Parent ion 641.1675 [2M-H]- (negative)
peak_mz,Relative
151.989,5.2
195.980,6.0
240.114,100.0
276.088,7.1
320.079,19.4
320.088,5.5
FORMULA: C15H16ClN3O3
PRECURSOR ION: C30H31Cl2N6O6-
FRAGMENTS: 240.114 C14H14N3O-, 151.989 C7H3ClNO-
SMILES: CC(C)c1cc(C(=O)Nc2cc(Cl)cc(C(=O)O)c2)n(C)n1
INSTRUMENT: Bruker timsTOF Pro 2
COLLISION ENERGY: 60 eV
CCS: 257.2
